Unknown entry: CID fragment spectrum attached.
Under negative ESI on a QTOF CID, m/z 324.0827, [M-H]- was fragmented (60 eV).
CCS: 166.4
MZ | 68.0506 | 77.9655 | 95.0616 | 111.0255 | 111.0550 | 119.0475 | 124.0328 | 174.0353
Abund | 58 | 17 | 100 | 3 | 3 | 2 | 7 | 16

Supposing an [M-H]- ion, M works out to 324.0827 + 1.0073 = 325.0900 Da.
Of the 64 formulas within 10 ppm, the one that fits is C14H16FN3O3S (+1.0 ppm, RDBE 8).
Product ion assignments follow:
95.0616 C5H7N2-, loss of C9H8FNO3S
77.9655 NO2S-, loss of C14H15FN2O
Substructure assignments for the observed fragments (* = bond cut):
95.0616 *c1c(C)cnn1C
77.9655 *NS(*)(=O)=O
Candidate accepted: Cc1cnn(C)c1S(=O)(=O)NC1c2ccc(F)cc2OC1C, C14H16FN3O3S.
